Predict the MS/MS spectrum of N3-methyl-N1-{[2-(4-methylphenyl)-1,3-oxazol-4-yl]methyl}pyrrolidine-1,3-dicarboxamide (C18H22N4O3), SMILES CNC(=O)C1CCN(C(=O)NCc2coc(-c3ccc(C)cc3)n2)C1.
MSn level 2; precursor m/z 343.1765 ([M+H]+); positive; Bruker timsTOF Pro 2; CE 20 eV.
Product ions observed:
m_z=98.0603 | rel=4
m_z=100.0759 | rel=5
m_z=129.1026 | rel=100
m_z=144.0806 | rel=2
m_z=155.0821 | rel=5
m_z=172.0765 | rel=20
m_z=215.0821 | rel=36
m_z=226.1190 | rel=4
m_z=343.1776 | rel=11
CCS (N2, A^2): 183.0
